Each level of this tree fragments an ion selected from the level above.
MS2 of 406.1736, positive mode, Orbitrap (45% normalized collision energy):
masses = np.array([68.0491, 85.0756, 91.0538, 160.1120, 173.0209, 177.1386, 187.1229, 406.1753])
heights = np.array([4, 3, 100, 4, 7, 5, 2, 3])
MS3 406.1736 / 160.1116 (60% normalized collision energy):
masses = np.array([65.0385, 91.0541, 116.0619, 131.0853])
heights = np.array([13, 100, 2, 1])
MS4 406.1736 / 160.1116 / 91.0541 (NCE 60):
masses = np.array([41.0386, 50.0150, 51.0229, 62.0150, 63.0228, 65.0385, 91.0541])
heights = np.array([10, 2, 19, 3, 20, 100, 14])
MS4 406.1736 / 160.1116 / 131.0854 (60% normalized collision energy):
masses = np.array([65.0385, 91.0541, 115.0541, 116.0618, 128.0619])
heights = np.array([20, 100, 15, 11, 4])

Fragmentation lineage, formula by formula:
C21H23F3N3O2+, minus C10H9F3N2O2 gives C11H14N+, minus C4H7N gives C7H7+
C21H23F3N3O2+, minus C10H9F3N2O2 gives C11H14N+, minus CH3N gives C10H11+
1. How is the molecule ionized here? [M+H]+
2. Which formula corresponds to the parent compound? C21H22F3N3O2
3. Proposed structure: O=C(CNC(=O)c1cccc(C(F)(F)F)c1)NC1CCN(Cc2ccccc2)C1
